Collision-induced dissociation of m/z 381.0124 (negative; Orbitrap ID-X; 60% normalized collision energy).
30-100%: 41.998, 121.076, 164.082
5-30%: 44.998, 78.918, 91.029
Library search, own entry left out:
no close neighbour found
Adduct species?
[M+Cl]-
Predicted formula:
C15H15BrN4O
What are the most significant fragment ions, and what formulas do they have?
41.998 CNO-
Do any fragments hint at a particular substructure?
41.998 = cyanate
Structure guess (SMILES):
C1CCCc2[nH]nc(C(=O)NN=Cc3ccc(Br)cc3)c21
